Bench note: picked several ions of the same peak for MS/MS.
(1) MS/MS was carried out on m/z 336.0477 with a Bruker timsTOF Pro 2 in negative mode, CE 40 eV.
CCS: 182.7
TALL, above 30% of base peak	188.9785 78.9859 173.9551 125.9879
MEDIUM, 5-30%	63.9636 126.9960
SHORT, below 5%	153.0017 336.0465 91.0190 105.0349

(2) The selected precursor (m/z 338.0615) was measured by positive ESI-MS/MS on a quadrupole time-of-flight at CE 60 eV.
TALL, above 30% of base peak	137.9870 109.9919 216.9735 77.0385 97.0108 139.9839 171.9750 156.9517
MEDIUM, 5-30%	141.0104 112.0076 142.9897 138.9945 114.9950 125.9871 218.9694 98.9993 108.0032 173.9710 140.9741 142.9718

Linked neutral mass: 337.0550 from 336.0477 as [M-H]-, 337.0542 from 338.0615 as [M+H]+
{"formula": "C16H16ClNO3S", "fragments": "from the [M-H]- precursor, 188.9785 C7H6ClO2S-; 173.9551 C6H3ClO2S-; 78.9859 CH3O2S-; 63.9636 O2S-", "smiles": "CCc1cccc(NC(=O)c2ccc(Cl)c(S(C)(=O)=O)c2)c1", "name": "4-chloro-N-(3-ethylphenyl)-3-methanesulfonylbenzamide"}
